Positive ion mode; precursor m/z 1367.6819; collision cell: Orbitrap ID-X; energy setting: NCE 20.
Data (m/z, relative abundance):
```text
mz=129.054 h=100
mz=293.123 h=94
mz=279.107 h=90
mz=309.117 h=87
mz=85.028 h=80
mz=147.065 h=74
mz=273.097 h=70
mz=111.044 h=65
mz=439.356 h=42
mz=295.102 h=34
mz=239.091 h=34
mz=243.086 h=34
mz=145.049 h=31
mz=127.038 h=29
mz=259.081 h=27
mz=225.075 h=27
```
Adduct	[M+H]+
Fragments	309.117 C12H21O9+, 293.123 C12H21O8+, 279.107 C11H19O8+, 273.097 C12H17O7+, 147.065 C6H11O4+, 129.054 C6H9O3+, 111.044 C6H7O2+, 85.028 C4H5O2+
Formula	C65H106O30
Class	Lipids and lipid-like molecules > Prenol lipids
Smiles	CC1OC(OC2C(CO)OC(OCC3OC(OC(=O)C45CCC(C)(C)CC4C4=CCC6C7(C)CCC(OC8OCC(OC9OC(CO)C(O)C(O)C9O)C(O)C8OC8OC(C)C(O)C(O)C8O)C(C)(C)C7CCC6(C)C4(C)CC5)C(O)C(O)C3O)C(O)C2O)C(O)C(O)C1O
Name	Hederacolchiside E
Reported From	Hedera colchica
